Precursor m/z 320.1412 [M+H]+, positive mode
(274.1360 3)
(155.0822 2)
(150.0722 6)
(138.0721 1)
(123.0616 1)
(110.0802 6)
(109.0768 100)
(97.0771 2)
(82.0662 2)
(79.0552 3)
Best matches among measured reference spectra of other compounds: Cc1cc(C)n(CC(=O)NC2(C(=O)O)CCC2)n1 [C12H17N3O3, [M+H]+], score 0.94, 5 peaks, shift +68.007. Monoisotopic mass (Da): 319.1332. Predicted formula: C16H18FN3O3. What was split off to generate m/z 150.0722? C7H10N2O3. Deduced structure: Cc1cc(C)n(CC(=O)NC(Cc2ccc(F)cc2)C(=O)O)n1. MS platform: Bruker timsTOF Pro 2. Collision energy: 40 eV. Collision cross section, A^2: 172.1.
